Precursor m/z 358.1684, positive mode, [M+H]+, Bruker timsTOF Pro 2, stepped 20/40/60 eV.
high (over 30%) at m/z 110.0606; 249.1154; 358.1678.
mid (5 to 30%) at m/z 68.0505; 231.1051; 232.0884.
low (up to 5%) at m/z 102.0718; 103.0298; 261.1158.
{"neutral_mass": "357.1601", "precursor_ion": "C18H21FN5O2+", "formula": "C18H20FN5O2", "smiles": "Cc1noc(C)c1CN1CC(F)CC1CNC(=O)c1ccc(C#N)cn1"}
